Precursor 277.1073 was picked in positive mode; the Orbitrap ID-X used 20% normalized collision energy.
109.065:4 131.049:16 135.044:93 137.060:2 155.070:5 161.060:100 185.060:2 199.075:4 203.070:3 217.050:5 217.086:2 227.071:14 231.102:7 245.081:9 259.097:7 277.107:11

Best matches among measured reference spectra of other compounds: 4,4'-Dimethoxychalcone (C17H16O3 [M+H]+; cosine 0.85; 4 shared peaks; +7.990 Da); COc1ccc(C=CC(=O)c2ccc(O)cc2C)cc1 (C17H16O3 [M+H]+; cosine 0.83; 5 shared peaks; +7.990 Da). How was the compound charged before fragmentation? [M+H]+. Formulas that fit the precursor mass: C15H16O5 (+0.9 ppm), C10H19F3O3S (-2.5 ppm), C12H17FO6 (-3.2 ppm), C8H19ClF2N4S (+4.8 ppm); 16 CHNOPSFCl formulas within 5 ppm. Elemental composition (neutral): C15H16O5. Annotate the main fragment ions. 259.097 C15H15O4+; 245.081 C14H13O4+; 231.102 C14H15O3+; 227.071 C14H11O3+; 161.060 C10H9O2+; 155.070 C8H11O3+; 135.044 C8H7O2+; 131.049 C9H7O+. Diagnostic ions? 135.044 = methylenedioxybenzyl or methoxybenzoyl. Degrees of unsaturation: 8. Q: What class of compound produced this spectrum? Phenylpropanoids and polyketides > Kavalactones. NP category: Shikimates and Phenylpropanoids > Styrylpyrones. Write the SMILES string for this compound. O(C)C1=CC(=O)OC(CCc2ccc3c(c2)OCO3)C1. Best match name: Dihydromethysticin. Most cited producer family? Piperaceae.
